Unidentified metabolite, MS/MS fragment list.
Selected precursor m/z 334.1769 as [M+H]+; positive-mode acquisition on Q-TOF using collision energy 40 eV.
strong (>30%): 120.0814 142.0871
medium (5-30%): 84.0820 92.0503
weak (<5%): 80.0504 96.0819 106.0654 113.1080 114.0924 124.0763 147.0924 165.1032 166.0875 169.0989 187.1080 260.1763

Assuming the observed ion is [M+H]+, M is 334.1769 - 1.0073 = 333.1696 Da.
Within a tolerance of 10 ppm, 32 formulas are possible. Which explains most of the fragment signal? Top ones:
C10H23N9O2S +0.2 ppm, 95%
C17H23N3O4 +2.3 ppm, 97%
C11H24N7O3P +5.4 ppm, 97%
C10H20FN9O3 +6.9 ppm, 97%
C12H21F2N7O2 -8.6 ppm, 97%
Result: C17H23N3O4 (+2.3 ppm, RDBE 8). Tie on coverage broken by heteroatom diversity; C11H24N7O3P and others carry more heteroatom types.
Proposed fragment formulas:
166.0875 C9H12NO2+, loss of C8H12N2O2
142.0871 C7H12NO2+, loss of C10H12N2O2
120.0814 C8H10N+, loss of C9H14N2O4
92.0503 C6H6N+, loss of C11H18N2O4
84.0820 C5H10N+, loss of C12H14N2O4
The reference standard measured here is 2-{3-[2-methyl-2-(pyridin-3-yl)propanamido]-2-oxoazepan-1-yl}acetic acid, C17H23N3O4, CC(C)(C(=O)NC1CCCCN(CC(=O)O)C1=O)c1cccnc1.
